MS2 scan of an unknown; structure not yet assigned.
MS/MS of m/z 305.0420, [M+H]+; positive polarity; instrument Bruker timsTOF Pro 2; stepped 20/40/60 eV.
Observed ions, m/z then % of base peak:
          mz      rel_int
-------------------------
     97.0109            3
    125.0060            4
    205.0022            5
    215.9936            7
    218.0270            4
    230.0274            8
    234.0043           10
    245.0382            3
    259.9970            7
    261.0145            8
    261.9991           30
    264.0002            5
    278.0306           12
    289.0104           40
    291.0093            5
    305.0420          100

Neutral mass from [M+H]+: 305.0420 - 1.0073 = 304.0347 Da.
75 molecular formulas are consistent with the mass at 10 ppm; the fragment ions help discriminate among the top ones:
C8H11F3N2O5S +2.1 ppm, 93%
C14H12N2O2S2 +2.3 ppm, 93%
C10H8F3N4O2P +3.4 ppm, 93%
Parsimony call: C14H12N2O2S2 (+2.3 ppm, RDBE 10) beats C8H11F3N2O5S, which covers the fragments equally but needs more heteroatom kinds.
Taking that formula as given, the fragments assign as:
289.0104 C13H9N2O2S2+, loss of CH4
261.0145 C12H9N2OS2+, loss of C2H4O
218.0270 C11H8NO2S+, loss of C3H5NS
Each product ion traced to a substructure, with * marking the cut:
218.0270 *C=Cc1nc2cc(OC)c(OC)cc2s1
With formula C14H12N2O2S2, the structure that explains the spectrum is COc1cc2nc(C=Cc3cncs3)sc2cc1OC.
